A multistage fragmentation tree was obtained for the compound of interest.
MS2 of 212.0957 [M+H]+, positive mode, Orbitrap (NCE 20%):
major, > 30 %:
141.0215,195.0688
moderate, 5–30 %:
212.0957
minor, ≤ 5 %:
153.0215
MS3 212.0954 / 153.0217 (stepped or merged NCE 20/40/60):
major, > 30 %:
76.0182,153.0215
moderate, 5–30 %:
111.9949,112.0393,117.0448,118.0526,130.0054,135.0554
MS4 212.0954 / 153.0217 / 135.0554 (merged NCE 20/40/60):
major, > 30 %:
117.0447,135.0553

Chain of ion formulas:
C10H15ClN3+, minus C3H9N gives C7H6ClN2+
Question: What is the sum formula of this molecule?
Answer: C10H14ClN3
Question: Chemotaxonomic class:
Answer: Amines
Question: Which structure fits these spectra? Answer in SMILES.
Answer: NC1CCN(c2cccc(Cl)n2)CC1
